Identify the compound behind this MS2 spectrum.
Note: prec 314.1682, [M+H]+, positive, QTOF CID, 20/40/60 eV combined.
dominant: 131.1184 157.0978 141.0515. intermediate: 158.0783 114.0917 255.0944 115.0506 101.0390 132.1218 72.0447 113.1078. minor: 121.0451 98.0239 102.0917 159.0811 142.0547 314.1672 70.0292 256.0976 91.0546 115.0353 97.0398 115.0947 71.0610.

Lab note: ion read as [M+H]+, so M = 314.1682 - 1.0073 = 313.1609 Da.
Neutral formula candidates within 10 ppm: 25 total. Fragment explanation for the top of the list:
C10H19N9O3 -0.5 ppm, 80%
C12H22F3N3O3 -1.3 ppm, 65%
C15H21F2N3O2 +2.4 ppm, 95%
C14H23N3O5 -9.1 ppm, 77%
Best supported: C15H21F2N3O2, mass error +2.4 ppm, RDBE 6.
Fragments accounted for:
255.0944 C12H13F2N2O2+, loss of C3H9N
158.0783 C8H10F2N+, loss of C7H12N2O2
157.0978 C7H13N2O2+, loss of C8H9F2N
141.0515 C8H7F2+, loss of C7H15N3O2
131.1184 C6H15N2O+, loss of C9H7F2NO
115.0506 C4H7N2O2+, loss of C11H15F2N
114.0917 C6H12NO+, loss of C9H10F2N2O
101.0390 C8H5+, loss of C7H17F2N3O2
72.0447 C3H6NO+, loss of C12H16F2N2O
Note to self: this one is CC(C)NC(=O)CCNC(=O)NCCc1cccc(F)c1F, C15H21F2N3O2.
